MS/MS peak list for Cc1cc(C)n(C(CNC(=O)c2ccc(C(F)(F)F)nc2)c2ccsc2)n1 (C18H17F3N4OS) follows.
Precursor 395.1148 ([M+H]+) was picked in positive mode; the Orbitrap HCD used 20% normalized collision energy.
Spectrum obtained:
97.0755 <100> 174.0157 <8> 299.0461 <60> 395.1152 <6>
